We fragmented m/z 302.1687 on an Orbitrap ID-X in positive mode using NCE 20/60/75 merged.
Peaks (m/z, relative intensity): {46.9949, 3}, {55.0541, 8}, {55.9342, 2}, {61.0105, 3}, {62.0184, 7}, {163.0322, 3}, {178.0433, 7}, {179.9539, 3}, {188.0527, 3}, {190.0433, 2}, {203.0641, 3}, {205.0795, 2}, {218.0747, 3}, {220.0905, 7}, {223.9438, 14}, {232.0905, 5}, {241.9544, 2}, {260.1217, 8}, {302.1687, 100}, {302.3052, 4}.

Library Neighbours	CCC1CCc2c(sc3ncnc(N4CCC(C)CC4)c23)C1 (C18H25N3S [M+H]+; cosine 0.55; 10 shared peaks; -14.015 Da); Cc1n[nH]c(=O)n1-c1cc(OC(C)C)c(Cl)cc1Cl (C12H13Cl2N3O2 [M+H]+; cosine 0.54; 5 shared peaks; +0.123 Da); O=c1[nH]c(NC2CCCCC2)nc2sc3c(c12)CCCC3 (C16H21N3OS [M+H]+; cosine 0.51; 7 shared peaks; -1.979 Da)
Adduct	[M+H]+
Neutral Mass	301.1613
Candidate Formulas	C11H22F3N3O3 (+0.3 ppm), C17H23N3S (+0.5 ppm), C9H19N9O3 (+1.1 ppm), C14H24FN3OS (-3.3 ppm); 11 CHNOPSFCl formulas within 5 ppm
Formula	C17H23N3S
Rdbe	8
Name	4-(1-azepanyl)-7-methyl-5,6,7,8-tetrahydro[1]benzothieno[2,3-d]pyrimidine
Smiles	CC1CCc2c(sc3ncnc(N4CCCCCC4)c23)C1
